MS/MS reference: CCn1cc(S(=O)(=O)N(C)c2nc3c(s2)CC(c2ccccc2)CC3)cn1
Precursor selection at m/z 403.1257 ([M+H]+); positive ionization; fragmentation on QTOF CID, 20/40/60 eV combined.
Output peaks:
403.127, Intensität 100 C19H23N4O2S2+
244.104, Intensität 100 C14H16N2S+
140.041, Intensität 89 C6H8N2S+
139.033, Intensität 23 C6H7N2S+
113.030, Intensität 9 C5H7NS+
81.059, Intensität 8
CCS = 198.4
